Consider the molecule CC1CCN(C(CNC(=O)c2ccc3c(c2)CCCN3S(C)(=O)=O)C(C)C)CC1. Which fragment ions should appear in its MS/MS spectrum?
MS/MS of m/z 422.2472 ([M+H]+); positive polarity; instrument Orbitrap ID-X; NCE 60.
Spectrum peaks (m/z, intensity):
238.0534, 100 = C11H12NO3S+
131.0729, 43 = C9H9N+
159.0678, 43 = C10H9NO+
176.0946, 13 = C10H12N2O+
132.0808, 13 = C9H10N+
69.0698, 8 = C5H9+
244.1573, 6 = C15H20N2O+
187.1357, 5 = C13H17N+
243.1495, 5 = C15H19N2O+
112.1121, 5 = C7H14N+
175.0868, 5 = C10H11N2O+
158.0601, 5 = C10H8NO+
